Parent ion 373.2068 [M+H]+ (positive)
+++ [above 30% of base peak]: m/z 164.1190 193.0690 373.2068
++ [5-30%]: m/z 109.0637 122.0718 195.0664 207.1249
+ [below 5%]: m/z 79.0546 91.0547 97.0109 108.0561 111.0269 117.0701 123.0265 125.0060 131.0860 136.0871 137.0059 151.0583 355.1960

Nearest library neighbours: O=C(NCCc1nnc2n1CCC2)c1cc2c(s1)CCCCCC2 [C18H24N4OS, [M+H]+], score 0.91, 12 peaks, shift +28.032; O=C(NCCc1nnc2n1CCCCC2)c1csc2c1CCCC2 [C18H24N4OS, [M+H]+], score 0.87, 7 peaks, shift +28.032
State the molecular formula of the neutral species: C20H28N4OS
Which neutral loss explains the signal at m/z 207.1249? C10H14S
Please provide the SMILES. O=C(NCCc1nnc2n1CCCCC2)c1cc2c(s1)CCCCCC2
Instrument: Bruker timsTOF Pro 2
Collision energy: stepped 20/40/60 eV
Collision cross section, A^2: 201.1
